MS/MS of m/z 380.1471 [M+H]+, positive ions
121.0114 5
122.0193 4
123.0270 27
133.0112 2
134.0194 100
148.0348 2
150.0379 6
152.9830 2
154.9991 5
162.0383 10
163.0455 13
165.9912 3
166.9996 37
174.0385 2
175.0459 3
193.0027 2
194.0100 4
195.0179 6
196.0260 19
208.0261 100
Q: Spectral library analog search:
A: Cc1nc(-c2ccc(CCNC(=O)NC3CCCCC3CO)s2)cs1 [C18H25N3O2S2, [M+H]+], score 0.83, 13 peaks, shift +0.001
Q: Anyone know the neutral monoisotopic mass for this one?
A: 379.1388
Q: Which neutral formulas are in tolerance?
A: C15H26NO8P (+0.6 ppm), C18H25N3O2S2 (+2.6 ppm), C14H21N9S2 (+9.7 ppm); 101 CHNOPSFCl formulas within 10 ppm
Q: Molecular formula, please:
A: C18H25N3O2S2
Q: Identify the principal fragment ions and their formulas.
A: 208.0261 C10H10NS2+, 196.0260 C9H10NS2+, 194.0100 C9H8NS2+, 163.0455 C9H9NS+, 162.0383 C9H8NS+, 150.0379 C8H8NS+
Q: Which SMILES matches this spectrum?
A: Cc1nc(-c2ccc(CCNC(=O)C(C)NC(=O)C(C)(C)C)s2)cs1
Q: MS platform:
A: Bruker timsTOF Pro 2
Q: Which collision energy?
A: 60 eV
Q: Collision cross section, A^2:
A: 184.3
